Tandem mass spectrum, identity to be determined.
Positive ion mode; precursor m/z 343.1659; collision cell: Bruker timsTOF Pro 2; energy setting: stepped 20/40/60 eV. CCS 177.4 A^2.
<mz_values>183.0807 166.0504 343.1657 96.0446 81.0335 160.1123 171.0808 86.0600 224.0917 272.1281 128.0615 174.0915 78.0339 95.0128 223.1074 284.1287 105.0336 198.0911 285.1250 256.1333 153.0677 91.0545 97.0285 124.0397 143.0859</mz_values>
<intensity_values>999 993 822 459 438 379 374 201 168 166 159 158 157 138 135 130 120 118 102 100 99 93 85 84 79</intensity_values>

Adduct [M+H]+ -> M = 343.1659 - 1.0073 = 342.1586 Da
At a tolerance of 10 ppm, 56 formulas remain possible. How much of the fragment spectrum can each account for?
C12H22N8O2S -0.1 ppm, 81%
C19H22N2O4 +1.9 ppm, 98%
C14H23ClN6O2 +4.4 ppm, 75%
C13H23N6O3P +5.0 ppm, 81%
C12H19FN8O3 +6.5 ppm, 100%
Coverage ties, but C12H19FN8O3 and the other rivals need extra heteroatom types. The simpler C19H22N2O4 is right (+1.9 ppm; RDBE 10).
MS2 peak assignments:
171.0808 C12H11O+, loss of C7H12N2O3
166.0504 C8H8NO3+, loss of C11H15NO
160.1123 C11H14N+, loss of C8H9NO4
96.0446 C5H6NO+, loss of C14H17NO3
81.0335 C5H5O+, loss of C14H18N2O3
Structural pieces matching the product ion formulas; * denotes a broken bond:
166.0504 *C(=O)c1ccc(CNC(C)=O)o1
96.0446 *NCc1ccc(*)o1
81.0335 *Cc1ccc(*)o1
The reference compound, CC(=O)NCc1ccc(C(=O)N2CC(c3ccccc3)OCC2C)o1, has the formula C19H22N2O4.
